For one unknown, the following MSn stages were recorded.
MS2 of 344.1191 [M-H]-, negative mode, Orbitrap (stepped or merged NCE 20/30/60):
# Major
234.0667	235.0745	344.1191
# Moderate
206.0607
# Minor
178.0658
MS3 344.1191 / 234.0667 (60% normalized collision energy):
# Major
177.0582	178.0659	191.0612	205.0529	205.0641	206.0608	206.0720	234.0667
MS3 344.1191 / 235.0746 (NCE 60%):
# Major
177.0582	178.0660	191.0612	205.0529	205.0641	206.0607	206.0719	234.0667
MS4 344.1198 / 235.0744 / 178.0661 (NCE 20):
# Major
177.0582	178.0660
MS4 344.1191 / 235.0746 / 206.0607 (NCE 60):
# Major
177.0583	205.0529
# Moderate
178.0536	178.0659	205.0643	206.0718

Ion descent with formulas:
C21H15FN3O-, minus C7H7F gives C14H8N3O-
C21H15FN3O-, minus C7H6F gives C14H9N3O-, minus HN2 gives C14H8NO-
Best-fit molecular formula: C21H16FN3O. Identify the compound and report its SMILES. Fc1ccc(COc2cccc(-c3[nH]ncc3-c3ccncc3)c2)cc1. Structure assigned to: LolCDE-IN-1.
